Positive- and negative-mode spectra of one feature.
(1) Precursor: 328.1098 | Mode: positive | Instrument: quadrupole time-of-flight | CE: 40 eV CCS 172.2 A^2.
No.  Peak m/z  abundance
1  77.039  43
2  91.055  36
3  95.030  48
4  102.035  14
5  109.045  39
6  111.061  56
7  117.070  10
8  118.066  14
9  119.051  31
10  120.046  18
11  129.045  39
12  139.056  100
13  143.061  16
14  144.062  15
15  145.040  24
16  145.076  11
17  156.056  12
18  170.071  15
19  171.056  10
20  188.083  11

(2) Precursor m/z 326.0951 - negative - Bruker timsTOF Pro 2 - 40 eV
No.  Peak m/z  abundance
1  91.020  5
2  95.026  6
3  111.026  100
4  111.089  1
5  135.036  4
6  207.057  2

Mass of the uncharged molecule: 327.1025 from 328.1098 as [M+H]+, 327.1024 from 326.0951 as [M-H]-.
Chemical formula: C17H14FN3O3
Which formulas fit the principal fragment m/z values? from the [M+H]+ precursor, 139.056 C8H8FO+, 111.061 C7H8F+, 109.045 C7H6F+, 95.030 C6H4F+, 77.039 C6H5+
2D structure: CC(Oc1ccc(F)cc1)C(=O)Nc1nonc1-c1ccccc1
